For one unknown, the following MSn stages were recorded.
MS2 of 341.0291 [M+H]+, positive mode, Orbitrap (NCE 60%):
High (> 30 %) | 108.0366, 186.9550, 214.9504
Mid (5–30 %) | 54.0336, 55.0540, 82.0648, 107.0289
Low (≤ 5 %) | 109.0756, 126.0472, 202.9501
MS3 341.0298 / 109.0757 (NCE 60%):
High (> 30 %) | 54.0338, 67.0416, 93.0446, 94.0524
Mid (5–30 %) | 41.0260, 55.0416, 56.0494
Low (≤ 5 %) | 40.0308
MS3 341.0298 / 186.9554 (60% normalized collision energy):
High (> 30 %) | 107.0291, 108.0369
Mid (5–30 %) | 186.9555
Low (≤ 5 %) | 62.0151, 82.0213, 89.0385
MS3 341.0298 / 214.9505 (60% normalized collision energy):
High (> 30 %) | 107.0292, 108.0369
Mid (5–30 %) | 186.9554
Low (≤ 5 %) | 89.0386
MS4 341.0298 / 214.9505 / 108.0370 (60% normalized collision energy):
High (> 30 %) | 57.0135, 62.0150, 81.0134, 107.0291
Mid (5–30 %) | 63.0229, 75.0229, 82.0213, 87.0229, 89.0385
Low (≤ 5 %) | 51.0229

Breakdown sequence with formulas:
C14H15BrFN2O2+, minus C8H6BrFO2 gives C6H9N2+
C14H15BrFN2O2+, minus C7H10N2O2 gives C7H5BrF+
C14H15BrFN2O2+, minus C6H10N2O gives C8H5BrFO+, minus CBrO gives C7H5F+
formula	C14H14BrFN2O2
smiles	CCc1nc(CNC(=O)c2cc(F)cc(Br)c2C)co1
